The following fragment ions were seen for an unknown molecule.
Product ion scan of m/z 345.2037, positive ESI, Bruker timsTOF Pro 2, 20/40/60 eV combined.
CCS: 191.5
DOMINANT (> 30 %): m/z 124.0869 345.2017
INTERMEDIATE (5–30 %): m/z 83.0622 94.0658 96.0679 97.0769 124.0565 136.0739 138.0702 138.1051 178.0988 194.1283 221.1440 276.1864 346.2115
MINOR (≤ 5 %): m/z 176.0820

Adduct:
[M+H]+
Monoisotopic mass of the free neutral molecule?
344.1961
Ion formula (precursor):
C17H25N6O2+
Main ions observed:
178.0988 C9H12N3O+; 124.0869 C6H10N3+; 97.0769 C5H9N2+
Identify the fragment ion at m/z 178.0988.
C9H12N3O+
The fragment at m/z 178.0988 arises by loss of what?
C8H13N3O
Which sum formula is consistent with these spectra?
C17H24N6O2
What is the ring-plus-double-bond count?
9
Key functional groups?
lactam; tertiary amine; piperazine; pyrazole
Enter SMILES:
Cc1cc(N2CCC(N3CCN(Cc4ccon4)CC3)C2=O)n(C)n1
